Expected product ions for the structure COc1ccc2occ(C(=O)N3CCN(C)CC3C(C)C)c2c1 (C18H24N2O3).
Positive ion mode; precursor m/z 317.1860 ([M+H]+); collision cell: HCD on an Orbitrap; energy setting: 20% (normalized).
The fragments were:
141.1386:78[C8H17N2+] 175.0390:999[C10H7O3+] 218.0814:34[C12H12NO3+] 232.0970:27[C13H14NO3+] 317.1859:306[C18H25N2O3+]
